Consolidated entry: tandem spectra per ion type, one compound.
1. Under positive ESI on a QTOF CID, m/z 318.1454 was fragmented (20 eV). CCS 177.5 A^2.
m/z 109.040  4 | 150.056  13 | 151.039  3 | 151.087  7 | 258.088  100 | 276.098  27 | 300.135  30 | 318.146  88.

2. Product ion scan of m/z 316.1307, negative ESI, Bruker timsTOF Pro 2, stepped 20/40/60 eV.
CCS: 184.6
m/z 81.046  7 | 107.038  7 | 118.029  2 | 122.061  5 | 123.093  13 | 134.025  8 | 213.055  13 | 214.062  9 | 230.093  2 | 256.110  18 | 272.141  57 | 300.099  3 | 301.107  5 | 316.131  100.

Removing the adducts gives 317.1381 from 318.1454 as [M+H]+, 317.1380 from 316.1307 as [M-H]-.
Formula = C16H19N3O4
Fragments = from the [M-H]- precursor, 272.141 C15H18N3O2-, 256.110 C14H14N3O2-, 214.062 C11H8N3O2-, 134.025 C7H4NO2-, 123.093 C7H11N2-
Smiles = COc1cc(NC(=O)c2cn(C(C)C)nc2C)ccc1C(=O)O
